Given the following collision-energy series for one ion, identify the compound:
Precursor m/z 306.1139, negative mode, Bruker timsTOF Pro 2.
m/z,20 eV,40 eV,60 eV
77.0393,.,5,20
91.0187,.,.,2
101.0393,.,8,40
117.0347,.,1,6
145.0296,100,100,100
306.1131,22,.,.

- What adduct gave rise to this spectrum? [M-H]-
- Fragment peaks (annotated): 145.0296 C9H5O2-, 101.0393 C8H5-
- Best-fit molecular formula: C19H17NO3
- Annotation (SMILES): CCc1cccc(C)c1NC(=O)c1cc(=O)c2ccccc2o1
